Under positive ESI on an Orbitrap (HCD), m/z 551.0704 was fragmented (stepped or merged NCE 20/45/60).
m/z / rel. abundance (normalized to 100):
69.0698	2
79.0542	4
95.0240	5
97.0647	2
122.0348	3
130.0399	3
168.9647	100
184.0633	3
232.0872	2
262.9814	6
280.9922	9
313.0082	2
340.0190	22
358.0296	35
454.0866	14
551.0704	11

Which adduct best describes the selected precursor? [M+H]+
Deduce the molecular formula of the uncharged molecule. C21H23BrN6O5S
Substructures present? ketone; alcohol; aniline nitrogen; sulfonamide; benzene ring; pyrazole; pyrimidine
Candidate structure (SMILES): NS(=O)(=O)OCC1CC(Nc2ncncc2C(=O)c2ccn(Cc3cccc(Br)c3)n2)CC1O
